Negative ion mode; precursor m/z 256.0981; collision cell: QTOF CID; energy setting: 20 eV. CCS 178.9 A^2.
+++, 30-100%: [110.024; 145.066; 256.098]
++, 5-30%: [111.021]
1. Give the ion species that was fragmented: [M-H]-
2. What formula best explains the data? C15H15NO3
3. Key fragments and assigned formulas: 145.066 C10H9O-, 110.024 C5H4NO2-
4. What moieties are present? amide, phenol, benzene ring, furan
5. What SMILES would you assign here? O=C(NC1CCCc2c(O)cccc21)c1ccoc1
